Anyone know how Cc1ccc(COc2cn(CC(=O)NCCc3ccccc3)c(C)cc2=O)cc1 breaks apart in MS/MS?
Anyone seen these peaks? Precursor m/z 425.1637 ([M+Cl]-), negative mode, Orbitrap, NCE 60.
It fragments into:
| m/z | rel. int. |
|---|---|
| 137.048 | 100 |
| 122.025 | 41 |
| 108.046 | 21 |
